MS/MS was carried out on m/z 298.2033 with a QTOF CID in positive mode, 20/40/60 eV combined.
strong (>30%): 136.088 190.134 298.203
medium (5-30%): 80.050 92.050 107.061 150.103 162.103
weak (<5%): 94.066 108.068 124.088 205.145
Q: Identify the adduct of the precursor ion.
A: [M+H]+
Q: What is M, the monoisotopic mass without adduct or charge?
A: 297.1953
Q: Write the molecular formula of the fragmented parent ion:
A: C17H24N5+
Q: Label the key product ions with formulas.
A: 190.134 C11H16N3+, 162.103 C9H12N3+, 150.103 C8H12N3+, 136.088 C7H10N3+, 107.061 C6H7N2+
Q: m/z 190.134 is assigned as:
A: C11H16N3+
Q: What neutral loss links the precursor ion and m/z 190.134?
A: C6H8N2
Q: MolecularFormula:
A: C17H23N5
Q: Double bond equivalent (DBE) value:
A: 9
Q: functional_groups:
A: secondary amine, aniline nitrogen, pyridine, piperidine, pyrimidine
Q: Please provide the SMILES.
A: CCc1cc(N2CCC(NCc3cccnc3)CC2)ncn1
